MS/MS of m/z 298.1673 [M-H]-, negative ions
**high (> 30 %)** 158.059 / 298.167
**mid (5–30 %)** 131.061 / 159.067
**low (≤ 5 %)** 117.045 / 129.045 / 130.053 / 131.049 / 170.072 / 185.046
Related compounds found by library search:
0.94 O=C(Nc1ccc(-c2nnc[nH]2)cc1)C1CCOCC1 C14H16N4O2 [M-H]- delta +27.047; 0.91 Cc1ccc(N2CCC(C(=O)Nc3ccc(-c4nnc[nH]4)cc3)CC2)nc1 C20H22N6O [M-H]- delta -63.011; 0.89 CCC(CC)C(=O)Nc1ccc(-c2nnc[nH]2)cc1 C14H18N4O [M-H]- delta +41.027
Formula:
C16H21N5O
Which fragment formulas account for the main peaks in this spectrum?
159.067 C8H7N4-; 158.059 C8H6N4-
From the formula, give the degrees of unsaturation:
9
Structure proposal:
C1CC(CCC(=O)Nc2ccc(-c3ncn[nH]3)cc2)CCN1
Instrument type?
Orbitrap ID-X
Energy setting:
stepped or merged NCE 20/60
